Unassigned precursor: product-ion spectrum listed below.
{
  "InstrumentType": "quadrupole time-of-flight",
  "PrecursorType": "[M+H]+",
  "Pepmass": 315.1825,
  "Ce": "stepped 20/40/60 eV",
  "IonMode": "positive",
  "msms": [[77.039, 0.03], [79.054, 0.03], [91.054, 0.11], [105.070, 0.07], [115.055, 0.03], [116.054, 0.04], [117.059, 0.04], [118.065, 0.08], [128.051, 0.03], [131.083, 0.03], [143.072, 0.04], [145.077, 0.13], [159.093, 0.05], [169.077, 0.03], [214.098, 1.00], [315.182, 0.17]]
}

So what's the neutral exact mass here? 314.1743. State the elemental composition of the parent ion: C17H23N4O2+. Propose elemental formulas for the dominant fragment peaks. 214.098 C12H12N3O+; 169.077 C11H9N2+; 105.070 C8H9+; 91.054 C7H7+. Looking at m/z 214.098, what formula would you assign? C12H12N3O+. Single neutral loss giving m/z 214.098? C5H11NO. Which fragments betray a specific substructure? 77.039 = phenyl. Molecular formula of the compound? C17H22N4O2. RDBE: 9. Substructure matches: amide; benzene ring; morpholine. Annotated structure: Cc1ccc(-n2nc(C)c(C(=O)N3CCOCC3C)n2)c(C)c1.
